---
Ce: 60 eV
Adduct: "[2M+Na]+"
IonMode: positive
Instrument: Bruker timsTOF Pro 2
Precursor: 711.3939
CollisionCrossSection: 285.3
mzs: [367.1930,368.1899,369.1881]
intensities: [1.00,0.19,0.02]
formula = C19H25FN4O
